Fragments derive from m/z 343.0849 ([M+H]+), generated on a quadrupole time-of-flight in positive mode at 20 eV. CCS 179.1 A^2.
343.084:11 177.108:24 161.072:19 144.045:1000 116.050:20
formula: C18H15ClN2O3
fragments: 144.045 C9H6NO+
smiles: C(=O)(O)CC(NC(=O)c1cccc2[nH]ccc12)c1cccc(Cl)c1
